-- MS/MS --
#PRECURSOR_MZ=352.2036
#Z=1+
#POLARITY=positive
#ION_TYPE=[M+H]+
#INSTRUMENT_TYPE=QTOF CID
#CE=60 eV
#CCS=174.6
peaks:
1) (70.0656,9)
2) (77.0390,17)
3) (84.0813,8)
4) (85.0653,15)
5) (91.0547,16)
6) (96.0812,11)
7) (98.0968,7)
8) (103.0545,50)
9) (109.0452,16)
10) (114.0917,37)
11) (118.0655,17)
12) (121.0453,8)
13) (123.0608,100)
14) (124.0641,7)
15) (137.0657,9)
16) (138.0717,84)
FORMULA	C18H26FN3O3
RDBE	7
GROUPS	amide, lactam, alcohol, tertiary amine, benzene ring, aryl fluoride
SMILES	CN(C)Cc1cc(CNC(=O)CN2CCCCC(O)C2=O)ccc1F
